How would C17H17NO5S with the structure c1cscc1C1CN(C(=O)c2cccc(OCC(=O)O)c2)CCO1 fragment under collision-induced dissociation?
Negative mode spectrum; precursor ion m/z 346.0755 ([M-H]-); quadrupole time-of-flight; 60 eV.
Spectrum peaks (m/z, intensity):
| m/z | rel. int. |
|---|---|
| 288.071 | 17 |
| 244.044 | 3 |
| 176.071 | 6 |
| 174.055 | 6 |
| 162.055 | 9 |
| 160.041 | 14 |
| 159.033 | 4 |
| 148.038 | 3 |
| 146.025 | 19 |
| 137.024 | 52 |
| 134.038 | 3 |
| 132.044 | 7 |
| 125.006 | 7 |
| 121.028 | 6 |
| 118.029 | 9 |
| 107.052 | 12 |
| 106.042 | 17 |
| 93.035 | 100 |
| 92.027 | 54 |
| 82.996 | 10 |
Ion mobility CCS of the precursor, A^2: 178.3
